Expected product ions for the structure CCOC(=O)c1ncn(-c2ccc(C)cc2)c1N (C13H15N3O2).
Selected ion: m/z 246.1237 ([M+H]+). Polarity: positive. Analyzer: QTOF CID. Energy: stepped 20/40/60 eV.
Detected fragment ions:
Strong [above 30% of base peak] at m/z 200.0828 [C11H10N3O+].
Medium [5-30%] at m/z 91.0543 [C7H7+] 118.0655 157.0640.
Weak [below 5%] at m/z 128.0495 133.0762 145.0766.
Ion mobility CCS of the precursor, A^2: 156.3
